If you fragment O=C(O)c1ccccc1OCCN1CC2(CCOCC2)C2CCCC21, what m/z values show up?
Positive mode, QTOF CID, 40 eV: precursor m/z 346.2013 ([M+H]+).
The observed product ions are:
S over 30%: [208.1699 [C13H22NO+]]
M 5 to 30%: [91.0549 [C7H7+] 93.0705 [C7H9+] 105.0705 [C8H9+] 119.0864 [C9H11+] 121.1018 [C9H13+] 176.0712 [C10H10NO2+] 346.2014 [C20H28NO4+]]
W up to 5%: [79.0552 [C6H7+] 81.0707 [C6H9+] 83.0498 [C5H7O+] 95.0860 [C7H11+] 107.0862 [C8H11+] 135.1175 [C10H15+] 149.0604 [C9H9O2+] 328.1915 [C20H26NO3+]]
Collision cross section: 179.1
